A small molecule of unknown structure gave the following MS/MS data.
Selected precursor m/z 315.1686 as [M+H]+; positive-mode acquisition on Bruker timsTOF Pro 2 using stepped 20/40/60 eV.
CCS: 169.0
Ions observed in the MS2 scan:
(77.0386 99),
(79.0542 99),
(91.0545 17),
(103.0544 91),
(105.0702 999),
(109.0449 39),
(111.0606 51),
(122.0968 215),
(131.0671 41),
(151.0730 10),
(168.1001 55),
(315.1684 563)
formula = C16H21F3N2O
smiles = O=C(NCCc1ccccc1)NC1CCCC(C(F)(F)F)C1
